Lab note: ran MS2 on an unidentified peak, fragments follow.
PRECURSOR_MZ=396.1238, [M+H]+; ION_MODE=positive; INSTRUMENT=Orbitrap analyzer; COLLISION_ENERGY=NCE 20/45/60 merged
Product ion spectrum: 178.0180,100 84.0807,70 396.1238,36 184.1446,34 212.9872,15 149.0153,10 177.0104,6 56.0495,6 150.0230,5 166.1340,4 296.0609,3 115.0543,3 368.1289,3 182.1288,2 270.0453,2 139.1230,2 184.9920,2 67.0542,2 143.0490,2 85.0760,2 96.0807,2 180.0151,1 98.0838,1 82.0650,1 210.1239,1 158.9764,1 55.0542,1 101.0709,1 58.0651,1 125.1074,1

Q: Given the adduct [M+H]+, what is the neutral mass? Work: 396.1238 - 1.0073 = 395.1165 Da.
Mass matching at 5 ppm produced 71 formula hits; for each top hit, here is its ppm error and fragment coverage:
C19H23Cl2N3O2 -0.5 ppm, 99%
C13H20F2N5O5P -1.2 ppm, 100%
C14H20ClF2N5O4 -1.7 ppm, 97%
Result: C19H23Cl2N3O2 (-0.5 ppm, RDBE 9). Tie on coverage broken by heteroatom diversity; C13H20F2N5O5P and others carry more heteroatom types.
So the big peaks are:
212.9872 C10H7Cl2O+, loss of C9H17N3O
184.1446 C9H18N3O+, loss of C10H6Cl2O
177.0104 C10H6ClO+, loss of C9H18ClN3O
149.0153 C9H6Cl+, loss of C10H18ClN3O2
84.0807 C5H10N+, loss of C14H14Cl2N2O2; tetrahydropyridinium (piperidine type)
Cleavage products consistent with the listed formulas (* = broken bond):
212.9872 *C(=O)C1CC1c1ccc(Cl)cc1Cl
184.1446 *N1CCCC(N2CCNCC2=O)C1
84.0807 *C1CCCN(*)C1
Our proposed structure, O=C(C1CC1c1ccc(Cl)cc1Cl)N1CCCC(N2CCNCC2=O)C1, matches the formula C19H23Cl2N3O2.
